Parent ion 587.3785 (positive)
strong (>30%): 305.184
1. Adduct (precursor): [2M+Na]+
2. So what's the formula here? C15H26N2O3
3. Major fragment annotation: 305.184 C15H26N2NaO3+
4. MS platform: Bruker timsTOF Pro 2
5. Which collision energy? 20 eV
6. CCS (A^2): 253.4
